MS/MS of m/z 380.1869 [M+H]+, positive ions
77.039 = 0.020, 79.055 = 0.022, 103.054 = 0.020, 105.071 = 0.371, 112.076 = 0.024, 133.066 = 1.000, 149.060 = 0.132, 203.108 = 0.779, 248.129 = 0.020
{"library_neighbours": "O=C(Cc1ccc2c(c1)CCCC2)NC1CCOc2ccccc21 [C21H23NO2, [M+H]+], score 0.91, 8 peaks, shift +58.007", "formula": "C23H25NO4", "diagnostic_ions": "77.039 = phenyl", "smiles": "O=C(NC1CCOc2ccccc21)C1(c2ccc3c(c2)OCCO3)CCCC1", "instrument": "Bruker timsTOF Pro 2", "collision_energy": "40 eV", "ccs": "191.8"}
